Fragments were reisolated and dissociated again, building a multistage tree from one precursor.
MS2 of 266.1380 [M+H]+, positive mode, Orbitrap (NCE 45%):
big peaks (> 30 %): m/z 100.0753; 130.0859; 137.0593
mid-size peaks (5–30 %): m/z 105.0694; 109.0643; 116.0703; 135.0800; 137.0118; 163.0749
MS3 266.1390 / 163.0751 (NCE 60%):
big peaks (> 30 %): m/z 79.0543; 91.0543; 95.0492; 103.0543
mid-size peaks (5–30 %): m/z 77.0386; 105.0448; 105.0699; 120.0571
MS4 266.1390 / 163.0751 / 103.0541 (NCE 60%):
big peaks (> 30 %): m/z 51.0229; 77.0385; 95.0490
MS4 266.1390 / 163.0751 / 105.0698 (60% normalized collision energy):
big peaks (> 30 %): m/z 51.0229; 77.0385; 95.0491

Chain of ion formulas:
C14H20NO4+, minus C4H9NO2 gives C10H11O2+, minus C2H4O2 gives C8H7+
C14H20NO4+, minus C4H9NO2 gives C10H11O2+, minus C2H2O2 gives C8H9+
Formula	C14H19NO4
Smiles	COc1ccc2c(c1)CC(CN1CC(O)C(O)C1)O2
